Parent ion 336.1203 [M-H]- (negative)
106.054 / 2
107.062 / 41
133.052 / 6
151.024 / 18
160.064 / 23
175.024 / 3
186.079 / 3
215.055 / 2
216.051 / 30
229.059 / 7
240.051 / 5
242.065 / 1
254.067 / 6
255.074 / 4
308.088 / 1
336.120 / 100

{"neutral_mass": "337.1263", "candidate_formulas": "C14H25FNO3PS (-0.3 ppm), C13H19ClF3N5 (-1.6 ppm), C14H14F3N7 (+3.9 ppm); 60 CHNOPSFCl formulas within 10 ppm", "formula": "C14H14F3N7", "precursor_ion": "C14H13F3N7-", "fragments": "216.051 C7H5F3N5-, 160.064 C7H6N5-, 107.062 C6H7N2-", "smiles": "Cc1cc(N2CCC(c3ncc[nH]3)C2)n2nc(C(F)(F)F)nc2n1", "instrument": "Bruker timsTOF Pro 2", "collision_energy": "stepped 20/40/60 eV", "ccs": "177.4"}
